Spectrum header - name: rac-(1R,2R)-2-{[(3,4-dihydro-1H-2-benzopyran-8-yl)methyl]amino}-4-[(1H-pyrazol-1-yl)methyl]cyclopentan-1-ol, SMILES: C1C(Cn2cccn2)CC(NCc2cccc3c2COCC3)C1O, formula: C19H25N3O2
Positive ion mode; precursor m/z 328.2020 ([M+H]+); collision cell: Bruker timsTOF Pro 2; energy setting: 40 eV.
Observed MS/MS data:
# strong (30-100%)
147.0813 [C10H11O+] 119.0864 [C9H11+] 91.0548 [C7H7+]
# medium (5-30%)
260.1643 [C16H22NO2+] 179.1292 [C11H17NO+] 162.1029 [C9H12N3+] 149.0959 [C10H13O+] 129.0706 [C10H9+] 117.0704 [C9H9+] 114.0918 [C6H12NO+] 105.0703 [C8H9+] 79.0545 [C6H7+]
Collision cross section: 177.3
